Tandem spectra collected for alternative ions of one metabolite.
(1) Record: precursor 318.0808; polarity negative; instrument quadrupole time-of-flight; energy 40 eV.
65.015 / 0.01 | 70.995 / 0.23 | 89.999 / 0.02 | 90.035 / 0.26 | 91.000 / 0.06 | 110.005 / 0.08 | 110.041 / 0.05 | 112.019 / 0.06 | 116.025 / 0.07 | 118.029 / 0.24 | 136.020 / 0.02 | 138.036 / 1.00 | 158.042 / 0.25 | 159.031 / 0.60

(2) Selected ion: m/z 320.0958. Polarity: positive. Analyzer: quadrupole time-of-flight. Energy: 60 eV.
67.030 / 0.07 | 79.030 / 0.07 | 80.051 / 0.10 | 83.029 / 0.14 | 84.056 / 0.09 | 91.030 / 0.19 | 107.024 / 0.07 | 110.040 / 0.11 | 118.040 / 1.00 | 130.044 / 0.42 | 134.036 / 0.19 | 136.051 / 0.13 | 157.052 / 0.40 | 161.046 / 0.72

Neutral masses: 319.0881 from 318.0808 as [M-H]-, 319.0885 from 320.0958 as [M+H]+.
Which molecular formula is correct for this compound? C14H11F2N5O2
MS2 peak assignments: from the [M-H]- precursor, 159.031 C7H3N4O-, 158.042 C7H6F2NO-, 138.036 C7H5FNO-, 118.029 C7H4NO-, 90.035 C6H4N-
Which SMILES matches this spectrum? O=C(Nc1ccn2nccc2n1)c1oc(C2CC2)nc1C(F)F
